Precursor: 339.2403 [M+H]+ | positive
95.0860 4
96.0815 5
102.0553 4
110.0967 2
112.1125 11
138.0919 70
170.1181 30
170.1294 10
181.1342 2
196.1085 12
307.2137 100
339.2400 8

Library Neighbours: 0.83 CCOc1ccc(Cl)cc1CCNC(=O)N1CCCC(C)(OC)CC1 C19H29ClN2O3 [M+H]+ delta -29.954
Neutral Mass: 338.2318
Candidate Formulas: C16H35ClN2O3 (-1.8 ppm), C17H30N4O3 (+3.6 ppm), C14H34N4O3S (-6.3 ppm); 17 CHNOPSFCl formulas within 10 ppm
Formula: C17H30N4O3
Precursor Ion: C17H31N4O3+
Smiles: COC1(C)CCCN(C(=O)NC(C)c2nc(C(C)(C)C)no2)CC1
Name: N-[1-(3-tert-butyl-1,2,4-oxadiazol-5-yl)ethyl]-4-methoxy-4-methylazepane-1-carboxamide
Instrument: Bruker timsTOF Pro 2
Collision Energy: 20 eV
Ccs: 184.1
